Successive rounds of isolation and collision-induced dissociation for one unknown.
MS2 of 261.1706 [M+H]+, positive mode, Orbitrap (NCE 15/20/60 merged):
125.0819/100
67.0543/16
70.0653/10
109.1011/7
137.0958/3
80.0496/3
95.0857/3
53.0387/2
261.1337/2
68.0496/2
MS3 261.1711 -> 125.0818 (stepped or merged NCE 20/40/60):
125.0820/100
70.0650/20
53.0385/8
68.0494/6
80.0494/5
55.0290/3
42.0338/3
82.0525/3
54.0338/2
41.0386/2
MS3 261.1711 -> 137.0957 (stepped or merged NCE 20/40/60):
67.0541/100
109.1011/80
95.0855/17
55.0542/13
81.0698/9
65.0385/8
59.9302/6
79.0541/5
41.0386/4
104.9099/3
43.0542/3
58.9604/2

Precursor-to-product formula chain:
C14H21N4O+ -(C9H12O)-> C5H9N4+
C14H21N4O+ -(C5H8N4)-> C9H13O+
Identify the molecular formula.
C14H20N4O
Annotated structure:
O=C(CC1CC2CCC1C2)N1CCCc2n[nH]nc21
